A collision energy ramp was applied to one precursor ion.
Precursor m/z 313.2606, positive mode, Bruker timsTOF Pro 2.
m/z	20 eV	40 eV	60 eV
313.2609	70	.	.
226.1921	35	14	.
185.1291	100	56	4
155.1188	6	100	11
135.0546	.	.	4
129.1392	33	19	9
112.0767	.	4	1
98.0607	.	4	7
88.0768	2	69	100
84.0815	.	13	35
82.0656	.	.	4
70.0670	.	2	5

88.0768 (C4H10NO+) becomes the base peak at high energy, while 185.1291 (C9H17N2O2+) holds that role at low energy.
ADDUCT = [M+H]+
FRAGMENTS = 226.1921 C12H24N3O+, 185.1291 C9H17N2O2+, 155.1188 C8H15N2O+, 129.1392 C7H17N2+, 88.0768 C4H10NO+, 84.0815 C5H10N+
FORMULA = C16H32N4O2
SMILES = CN(C)CC1CCN(C(=O)NCC(C)(C)N2CCOCC2)C1
